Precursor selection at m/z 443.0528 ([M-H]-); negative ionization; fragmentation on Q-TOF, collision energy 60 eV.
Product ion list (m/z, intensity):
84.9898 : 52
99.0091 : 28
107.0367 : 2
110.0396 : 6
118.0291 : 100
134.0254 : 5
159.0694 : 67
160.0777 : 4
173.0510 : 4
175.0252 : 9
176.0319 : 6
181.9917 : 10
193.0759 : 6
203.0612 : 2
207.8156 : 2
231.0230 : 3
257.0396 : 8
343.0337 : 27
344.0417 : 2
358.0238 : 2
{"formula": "C18H15F3N2O6S", "groups": "carboxylic acid, lactam, aniline nitrogen, sulfonamide, benzene ring, trifluoromethyl", "smiles": "O=C(O)C1CC(=O)N(c2ccc(S(=O)(=O)Nc3cccc(OC(F)(F)F)c3)cc2)C1"}
